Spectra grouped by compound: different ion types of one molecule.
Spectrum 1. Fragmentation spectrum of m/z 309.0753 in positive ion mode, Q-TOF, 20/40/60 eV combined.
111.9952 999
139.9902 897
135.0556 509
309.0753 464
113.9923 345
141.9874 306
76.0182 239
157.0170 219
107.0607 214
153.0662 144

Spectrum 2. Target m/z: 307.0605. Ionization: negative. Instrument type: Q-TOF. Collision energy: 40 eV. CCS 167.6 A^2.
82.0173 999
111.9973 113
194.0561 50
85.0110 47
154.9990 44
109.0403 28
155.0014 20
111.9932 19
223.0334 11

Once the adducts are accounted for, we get 308.0680 from 309.0753 as [M+H]+, 308.0678 from 307.0605 as [M-H]-.
Predicted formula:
C13H13ClN4O3
Annotate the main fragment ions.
from the [M+H]+ precursor, 157.0170 C6H6ClN2O+, 139.9902 C6H3ClNO+, 135.0556 C7H7N2O+, 111.9952 C5H3ClN+, 76.0182 C5H2N+
SMILES:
O=C(NC1COCC1Oc1cn[nH]c1)c1cncc(Cl)c1
